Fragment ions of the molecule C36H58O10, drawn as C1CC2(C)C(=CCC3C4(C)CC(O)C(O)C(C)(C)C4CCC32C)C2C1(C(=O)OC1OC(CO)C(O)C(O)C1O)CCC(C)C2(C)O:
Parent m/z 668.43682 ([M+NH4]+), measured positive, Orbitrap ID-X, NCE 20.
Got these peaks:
180.08708 [249]; 187.14862 [181] = C14H19+; 189.16409 [398] = C14H21+; 201.16405 [862] = C15H21+; 205.15912 [922] = C14H21O+; 207.17470 [339] = C14H23O+; 219.17462 [246] = C15H23O+; 223.16991 [148] = C14H23O2+; 389.32068 [113] = C29H41+; 407.33124 [999] = C29H43O+; 425.34235 [899] = C29H45O2+; 435.32770 [122] = C30H43O2+; 443.35294 [237] = C29H47O3+; 453.33630 [809] = C30H45O3+; 471.34717 [363] = C30H47O4+; 489.35742 [151] = C30H49O5+
